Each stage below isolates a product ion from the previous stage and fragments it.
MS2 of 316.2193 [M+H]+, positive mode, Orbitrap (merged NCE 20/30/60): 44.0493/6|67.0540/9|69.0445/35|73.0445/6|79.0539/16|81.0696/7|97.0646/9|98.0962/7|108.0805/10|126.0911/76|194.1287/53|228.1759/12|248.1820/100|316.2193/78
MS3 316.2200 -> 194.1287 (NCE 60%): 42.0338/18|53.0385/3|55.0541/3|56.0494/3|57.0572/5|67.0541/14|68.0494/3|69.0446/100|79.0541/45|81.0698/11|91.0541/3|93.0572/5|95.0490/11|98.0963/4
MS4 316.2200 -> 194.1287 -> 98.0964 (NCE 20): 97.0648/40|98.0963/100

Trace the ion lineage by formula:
C16H28F2N3O+ -(C6H12F2)-> C10H16N3O+ -(C4H4N2O)-> C6H12N+
Question: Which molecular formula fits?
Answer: C16H27F2N3O
Question: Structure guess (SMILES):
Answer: CCC(F)(F)C(C)(C)CNC1CC(Cn2ccnc2)CC1O
